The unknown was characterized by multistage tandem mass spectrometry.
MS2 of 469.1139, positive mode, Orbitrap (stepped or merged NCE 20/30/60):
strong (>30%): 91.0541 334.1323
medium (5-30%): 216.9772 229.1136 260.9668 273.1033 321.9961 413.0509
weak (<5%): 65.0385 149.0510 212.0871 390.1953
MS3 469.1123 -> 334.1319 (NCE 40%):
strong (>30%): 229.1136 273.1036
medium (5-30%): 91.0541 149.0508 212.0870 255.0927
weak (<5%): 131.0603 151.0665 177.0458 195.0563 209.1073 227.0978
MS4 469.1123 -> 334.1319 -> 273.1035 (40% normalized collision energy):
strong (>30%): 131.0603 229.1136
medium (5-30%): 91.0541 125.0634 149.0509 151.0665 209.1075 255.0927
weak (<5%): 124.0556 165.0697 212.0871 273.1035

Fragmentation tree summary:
C21H27BrFN2O4+ -(C4H8Br)-> C17H19FN2O4+ -(C2H5O2)-> C15H14FN2O2+
adduct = [M+H]+
formula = C21H26BrFN2O4
name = (R)-tert-butyl (4-((3-(benzyloxy)-2-hydroxypropyl)aMino)-5-broMo-2-fluorophenyl)carbaMate
smiles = c1ccc(COCC(O)CNc2cc(F)c(NC(=O)OC(C)(C)C)cc2Br)cc1
